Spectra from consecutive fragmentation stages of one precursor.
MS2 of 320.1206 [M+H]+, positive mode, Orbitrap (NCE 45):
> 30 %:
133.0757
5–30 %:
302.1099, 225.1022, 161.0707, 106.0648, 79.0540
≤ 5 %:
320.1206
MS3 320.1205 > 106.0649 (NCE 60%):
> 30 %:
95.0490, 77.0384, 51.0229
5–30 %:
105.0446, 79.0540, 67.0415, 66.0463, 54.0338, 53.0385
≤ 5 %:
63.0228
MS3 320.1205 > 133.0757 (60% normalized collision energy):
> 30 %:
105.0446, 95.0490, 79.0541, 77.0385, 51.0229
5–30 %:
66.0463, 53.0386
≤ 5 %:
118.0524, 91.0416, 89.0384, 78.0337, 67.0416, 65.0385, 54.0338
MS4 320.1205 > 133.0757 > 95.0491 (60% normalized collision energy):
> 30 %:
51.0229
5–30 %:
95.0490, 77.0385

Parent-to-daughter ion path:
C16H16F2N3O2+ -(C8H7F2NO2)-> C8H9N2+
formula	C16H15F2N3O2
smiles	O=C(Nc1cccc(OC(F)F)c1)c1ncnc2c1CCCC2
name	N-[3-(Difluoromethoxy)phenyl]-5,6,7,8-tetrahydroquinazoline-4-carboxamide
